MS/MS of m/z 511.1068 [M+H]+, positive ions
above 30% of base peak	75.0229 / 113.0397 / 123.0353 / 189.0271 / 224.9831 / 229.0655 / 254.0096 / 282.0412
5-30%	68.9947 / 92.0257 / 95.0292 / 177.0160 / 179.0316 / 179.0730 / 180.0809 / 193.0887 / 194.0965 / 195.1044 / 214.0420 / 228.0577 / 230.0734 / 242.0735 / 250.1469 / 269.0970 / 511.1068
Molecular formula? C24H22ClF3N2O3S
Label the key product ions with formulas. 282.0412 C10H11F3NO3S+, 254.0096 C8H7F3NO3S+, 230.0734 C14H13ClN+, 228.0577 C14H11ClN+, 224.9831 C7H4F3O3S+, 214.0420 C13H9ClN+, 194.0965 C14H12N+, 75.0229 C6H3+
Identify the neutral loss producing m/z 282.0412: C14H12ClN
What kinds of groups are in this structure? aniline nitrogen, sulfonamide, benzene ring, trifluoromethyl, aryl chloride
Give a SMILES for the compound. O=S(=O)(NCCCN1c2ccccc2CCc2ccc(Cl)cc21)c1ccc(OC(F)(F)F)cc1
So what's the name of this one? RTC-5
Which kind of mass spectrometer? Orbitrap ID-X, MSn scans merged into one pseudo-MS2
CE: NCE 20/30/40/60 merged
